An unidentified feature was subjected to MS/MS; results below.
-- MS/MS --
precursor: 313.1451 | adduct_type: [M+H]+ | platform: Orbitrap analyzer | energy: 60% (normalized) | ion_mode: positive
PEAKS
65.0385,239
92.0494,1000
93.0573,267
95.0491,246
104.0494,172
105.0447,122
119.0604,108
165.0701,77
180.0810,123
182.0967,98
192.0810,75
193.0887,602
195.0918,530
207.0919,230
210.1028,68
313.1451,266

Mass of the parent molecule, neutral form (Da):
312.1375
What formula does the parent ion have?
C20H17N4+
Which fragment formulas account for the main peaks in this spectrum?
207.0919 C14H11N2+, 195.0918 C13H11N2+, 104.0494 C7H6N+, 93.0573 C6H7N+, 92.0494 C6H6N+
Give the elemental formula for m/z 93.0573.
C6H7N+
Loss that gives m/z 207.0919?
C6H6N2
What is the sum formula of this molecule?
C20H16N4
IHD?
15
functional_groups:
aniline nitrogen; guanidine; benzene ring
Enter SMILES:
c1ccc(N2N=C3N(c4ccccc4)C2N3c2ccccc2)cc1
